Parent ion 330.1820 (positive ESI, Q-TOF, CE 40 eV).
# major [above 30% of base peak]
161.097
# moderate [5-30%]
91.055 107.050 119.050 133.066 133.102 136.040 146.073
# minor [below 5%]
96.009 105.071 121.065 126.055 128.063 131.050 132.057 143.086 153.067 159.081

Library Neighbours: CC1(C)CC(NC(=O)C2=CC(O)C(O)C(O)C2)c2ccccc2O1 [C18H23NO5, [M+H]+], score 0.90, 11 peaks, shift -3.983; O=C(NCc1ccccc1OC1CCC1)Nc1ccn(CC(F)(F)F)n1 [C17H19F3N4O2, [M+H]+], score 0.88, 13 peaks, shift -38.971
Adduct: [M+H]+
Formula: C18H23N3O3
Precursor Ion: C18H24N3O3+
Fragments: 161.097 C11H13O+, 133.066 C9H9O+, 119.050 C8H7O+, 107.050 C7H7O+, 91.055 C7H7+
Rdbe: 9
Smiles: O=C(NC1CC(C)(C)Oc2ccccc21)c1conc1C(C)(C)N
